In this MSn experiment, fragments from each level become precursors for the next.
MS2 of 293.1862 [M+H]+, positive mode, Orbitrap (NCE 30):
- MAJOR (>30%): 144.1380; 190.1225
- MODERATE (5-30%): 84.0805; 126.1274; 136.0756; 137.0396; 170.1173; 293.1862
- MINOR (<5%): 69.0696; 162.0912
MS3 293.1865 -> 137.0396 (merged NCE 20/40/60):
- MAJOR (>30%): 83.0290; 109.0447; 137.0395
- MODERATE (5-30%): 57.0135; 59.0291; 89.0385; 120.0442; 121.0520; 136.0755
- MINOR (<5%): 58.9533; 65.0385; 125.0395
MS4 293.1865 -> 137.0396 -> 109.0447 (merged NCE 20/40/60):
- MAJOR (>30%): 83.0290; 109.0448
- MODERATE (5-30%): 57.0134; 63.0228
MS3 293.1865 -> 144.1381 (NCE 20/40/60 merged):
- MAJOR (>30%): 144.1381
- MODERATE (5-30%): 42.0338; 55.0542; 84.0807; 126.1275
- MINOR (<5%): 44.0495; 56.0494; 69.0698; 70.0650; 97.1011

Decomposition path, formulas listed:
C16H25N2O3+ -(C8H7NO2)-> C8H18NO+
Suggest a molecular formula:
C16H24N2O3
SMILES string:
CCC1(CO)CCN(C(=O)Nc2cccc(OC)c2)CC1
